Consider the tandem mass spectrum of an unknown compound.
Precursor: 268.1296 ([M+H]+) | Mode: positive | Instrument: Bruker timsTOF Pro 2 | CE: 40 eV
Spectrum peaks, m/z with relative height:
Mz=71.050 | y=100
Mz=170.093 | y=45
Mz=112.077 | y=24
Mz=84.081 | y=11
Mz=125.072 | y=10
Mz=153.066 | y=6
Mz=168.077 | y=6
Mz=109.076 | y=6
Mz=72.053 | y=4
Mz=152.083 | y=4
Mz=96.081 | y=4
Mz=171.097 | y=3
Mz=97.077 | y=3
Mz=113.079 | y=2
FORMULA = C12H17N3O4
SMILES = O=C(C1CCCO1)N1CCC(c2n[nH]c(=O)o2)CC1
